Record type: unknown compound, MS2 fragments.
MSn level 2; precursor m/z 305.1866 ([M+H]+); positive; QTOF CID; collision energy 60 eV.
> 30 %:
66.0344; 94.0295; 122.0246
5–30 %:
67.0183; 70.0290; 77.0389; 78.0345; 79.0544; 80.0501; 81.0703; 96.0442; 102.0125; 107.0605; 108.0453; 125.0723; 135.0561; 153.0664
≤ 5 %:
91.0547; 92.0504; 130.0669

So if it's [M+H]+, the molecule itself is 305.1866 - 1.0073 = 304.1793 Da.
We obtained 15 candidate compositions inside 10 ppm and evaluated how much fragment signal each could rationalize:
C10H24N8OS -0.2 ppm, 73%
C17H24N2O3 +2.1 ppm, 99%
C10H21FN8O2 +7.1 ppm, 74%
Fragment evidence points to C17H24N2O3; deviation +2.1 ppm, 7 rings plus double bonds.
Fragments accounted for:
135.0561 C7H7N2O+, loss of C10H18O2
122.0246 C6H4NO2+, loss of C11H21NO
94.0295 C5H4NO+, loss of C12H21NO2
79.0544 C6H7+, loss of C11H18N2O3
66.0344 C4H4N+, loss of C13H21NO3
These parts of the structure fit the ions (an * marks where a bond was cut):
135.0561 *c1cc(C(=O)N(*)C)ccn1
122.0246 *Oc1cc(C(*)=O)ccn1
94.0295 *Oc1cc(*)ccn1
Record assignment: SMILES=CN(CC1CCCCO1)C(=O)c1ccnc(OC2CCC2)c1; formula=C17H24N2O3
